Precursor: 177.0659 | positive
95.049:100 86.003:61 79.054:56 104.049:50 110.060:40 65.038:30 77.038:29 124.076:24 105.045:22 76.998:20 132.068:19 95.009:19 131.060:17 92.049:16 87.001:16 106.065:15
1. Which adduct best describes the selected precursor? [M+H]+
2. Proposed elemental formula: C9H8N2O2
3. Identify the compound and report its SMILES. Cc1ccn2ncc(C(=O)O)c2c1
4. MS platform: Orbitrap ID-X
5. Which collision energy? NCE 60
